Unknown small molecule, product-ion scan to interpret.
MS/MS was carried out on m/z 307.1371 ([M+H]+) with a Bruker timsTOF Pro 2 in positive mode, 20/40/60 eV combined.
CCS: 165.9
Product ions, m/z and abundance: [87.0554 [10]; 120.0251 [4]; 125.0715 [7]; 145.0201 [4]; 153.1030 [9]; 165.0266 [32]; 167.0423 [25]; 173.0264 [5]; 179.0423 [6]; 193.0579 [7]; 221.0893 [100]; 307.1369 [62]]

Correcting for [M+H]+, the parent compound comes out at 307.1371 - 1.0073 = 306.1298 Da.
Searched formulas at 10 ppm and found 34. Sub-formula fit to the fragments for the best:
C10H22N6OS2 +0.6 ppm, 90%
C15H16F2N4O +2.0 ppm, 100%
C9H18N6O6 +3.4 ppm, 94%
C10H19FN6O2S +7.8 ppm, 82%
Anyone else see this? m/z 145.0201 fits C8H2FN2+ from C15H16F2N4O but nothing from C9H18N6O6.
Note: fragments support C15H16F2N4O best. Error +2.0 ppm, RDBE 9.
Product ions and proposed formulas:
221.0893 C12H11F2N2+, loss of C3H6N2O
167.0423 C8H5F2N2+, loss of C7H12N2O
165.0266 C8H3F2N2+, loss of C7H14N2O
153.1030 C8H13N2O+, loss of C7H4F2N2
87.0554 C3H7N2O+, loss of C12H10F2N2
Substructure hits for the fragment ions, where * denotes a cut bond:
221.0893 *C1CCN(c2c(F)cc(C#N)cc2F)CC1
153.1030 *CCC(CC*)N1CCNC1=O
87.0554 *N1CCNC1=O
The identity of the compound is N#Cc1cc(F)c(N2CCC(N3CCNC3=O)CC2)c(F)c1, formula C15H16F2N4O.
